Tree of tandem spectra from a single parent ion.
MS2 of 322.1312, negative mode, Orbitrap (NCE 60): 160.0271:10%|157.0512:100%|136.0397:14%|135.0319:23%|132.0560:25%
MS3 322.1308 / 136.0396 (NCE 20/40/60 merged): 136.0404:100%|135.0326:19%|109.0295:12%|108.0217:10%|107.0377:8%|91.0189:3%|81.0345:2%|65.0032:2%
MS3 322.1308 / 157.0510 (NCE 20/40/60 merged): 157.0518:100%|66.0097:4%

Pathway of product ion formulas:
C17H16N5O2-, minus C9H11NO2 gives C8H5N4-
adduct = [M-H]-
formula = C17H17N5O2
smiles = CCOc1cc(C2N=C(N)Nc3nc4ccccc4n32)ccc1O
